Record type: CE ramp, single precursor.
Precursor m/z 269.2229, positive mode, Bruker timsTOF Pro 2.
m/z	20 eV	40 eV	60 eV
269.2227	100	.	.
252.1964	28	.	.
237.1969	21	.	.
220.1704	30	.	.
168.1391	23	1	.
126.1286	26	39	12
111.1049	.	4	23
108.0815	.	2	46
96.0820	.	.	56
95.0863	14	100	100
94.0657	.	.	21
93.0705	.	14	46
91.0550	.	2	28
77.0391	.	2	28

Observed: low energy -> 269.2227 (C15H29N2O2+) base peak; high energy -> 95.0863 (C7H11+) base peak.
Question: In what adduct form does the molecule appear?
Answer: [M+H]+
Question: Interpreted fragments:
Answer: 252.1964 C15H26NO2+; 237.1969 C14H25N2O+; 220.1704 C14H22NO+; 168.1391 C10H18NO+; 126.1286 C8H16N+; 111.1049 C7H13N+; 108.0815 C7H10N+; 96.0820 C6H10N+
Question: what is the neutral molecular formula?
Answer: C15H28N2O2
Question: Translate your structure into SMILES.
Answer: COC1(C)CC(N(C)C(=O)CC2(N)CCC2)C1(C)C
